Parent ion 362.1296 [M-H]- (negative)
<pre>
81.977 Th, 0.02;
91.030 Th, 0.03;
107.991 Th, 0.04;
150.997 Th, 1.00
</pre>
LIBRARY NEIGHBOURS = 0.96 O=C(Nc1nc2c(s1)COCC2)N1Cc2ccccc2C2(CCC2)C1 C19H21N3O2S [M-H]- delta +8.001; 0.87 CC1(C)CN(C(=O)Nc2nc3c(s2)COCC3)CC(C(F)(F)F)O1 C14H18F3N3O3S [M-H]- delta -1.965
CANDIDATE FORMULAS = C11H24F2N3O6P (-0.6 ppm), C16H21N5O3S (+1.0 ppm), C11H24F3N5OS2 (-1.5 ppm), C12H25Cl2F2N5O (-9.8 ppm); 83 CHNOPSFCl formulas within 10 ppm
FORMULA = C16H21N5O3S
FRAGMENTS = 150.997 C6H3N2OS-; 107.991 C5H2NS-; 91.030 C5H3N2-
GROUPS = alcohol; urea; pyrrolidine; pyrazole; thiazole
SMILES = C1C(CO)C(c2cnn(C)c2)CN1C(=O)Nc1nc2c(s1)COCC2
INSTRUMENT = Bruker timsTOF Pro 2
COLLISION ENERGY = 60 eV
CCS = 191.8
